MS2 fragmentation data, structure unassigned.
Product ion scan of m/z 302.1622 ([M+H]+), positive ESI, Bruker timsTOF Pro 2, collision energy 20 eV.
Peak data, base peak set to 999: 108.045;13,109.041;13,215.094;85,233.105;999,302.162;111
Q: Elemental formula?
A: C15H19N5O2
Q: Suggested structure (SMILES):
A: Cn1nccc1C(=O)NCc1cc(OC2CCNC2)ccn1
